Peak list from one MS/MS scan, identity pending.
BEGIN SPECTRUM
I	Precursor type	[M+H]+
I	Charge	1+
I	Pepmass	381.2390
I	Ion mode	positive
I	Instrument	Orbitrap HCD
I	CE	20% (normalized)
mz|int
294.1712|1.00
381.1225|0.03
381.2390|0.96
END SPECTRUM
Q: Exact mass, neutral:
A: 380.2325
Q: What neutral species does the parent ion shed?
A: C4H9NO (morpholine) to 294.1712
Q: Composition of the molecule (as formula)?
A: C21H28N6O
Q: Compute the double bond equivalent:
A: 11
Q: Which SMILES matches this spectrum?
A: c12c(NCCCN3CCOCC3)ncnc1n(Cc1ccncc1)c(C)c2C
